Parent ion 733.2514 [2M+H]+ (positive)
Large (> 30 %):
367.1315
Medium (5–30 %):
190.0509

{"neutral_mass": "366.1216", "formula": "C20H18N2O5", "fragments": "190.0509 C10H8NO3+", "name": "2-(2-methyl-3-oxo-3,4-dihydro-2H-1,4-benzoxazine-8-carbonyl)-1,2,3,4-tetrahydroisoquinoline-5-carboxylic acid", "smiles": "CC1Oc2c(cccc2C(=O)N2CCc3c(cccc3C(=O)O)C2)NC1=O", "instrument": "Bruker timsTOF Pro 2", "collision_energy": "20/40/60 eV combined", "ccs": "246.1"}
